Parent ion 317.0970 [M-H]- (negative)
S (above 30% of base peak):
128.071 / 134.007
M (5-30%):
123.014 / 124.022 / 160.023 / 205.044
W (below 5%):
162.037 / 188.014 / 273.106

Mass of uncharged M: 318.1038. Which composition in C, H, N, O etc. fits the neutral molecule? C16H18N2O3S. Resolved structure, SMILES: CC1(C(=O)O)CCN(C(=O)CCc2nc3ccccc3s2)C1. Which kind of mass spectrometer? Bruker timsTOF Pro 2. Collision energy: 40 eV. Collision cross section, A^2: 193.8.
